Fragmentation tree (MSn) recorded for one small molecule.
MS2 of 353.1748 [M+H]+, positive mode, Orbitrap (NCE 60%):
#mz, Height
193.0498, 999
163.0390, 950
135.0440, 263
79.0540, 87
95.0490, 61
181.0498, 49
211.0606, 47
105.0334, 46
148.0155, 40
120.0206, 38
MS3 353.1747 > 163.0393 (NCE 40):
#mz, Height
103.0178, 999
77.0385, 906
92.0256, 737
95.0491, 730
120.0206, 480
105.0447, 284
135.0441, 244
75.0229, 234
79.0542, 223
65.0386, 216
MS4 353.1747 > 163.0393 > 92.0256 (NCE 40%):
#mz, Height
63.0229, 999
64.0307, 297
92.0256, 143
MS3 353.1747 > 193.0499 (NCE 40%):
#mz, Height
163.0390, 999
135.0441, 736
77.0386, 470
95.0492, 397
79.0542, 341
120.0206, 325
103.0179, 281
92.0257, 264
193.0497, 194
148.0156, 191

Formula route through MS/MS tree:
C22H25O4+ -(C13H18O)-> C9H7O3+
C22H25O4+ -(C12H16)-> C10H9O4+
Question: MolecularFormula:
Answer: C22H24O4
Question: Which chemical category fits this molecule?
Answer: Flavonoids / Flavans
Question: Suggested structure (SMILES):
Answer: O(C)c1cc(OC)c2c(c1CC=C(C)C)OC(c1ccccc1)CC2=O
Question: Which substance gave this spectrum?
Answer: candidone
